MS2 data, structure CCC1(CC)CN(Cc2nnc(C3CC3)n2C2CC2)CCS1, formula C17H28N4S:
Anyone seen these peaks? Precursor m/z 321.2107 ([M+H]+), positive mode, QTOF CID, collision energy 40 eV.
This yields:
172.116 100 C9H18NS+
112.113 21 C7H14N+
129.074 21 C7H13S+
143.090 13 C8H15S+
115.058 9 C6H11S+
83.086 9 C6H11+
102.038 8 C4H8NS+
101.042 7 C5H9S+
CCS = 181.8
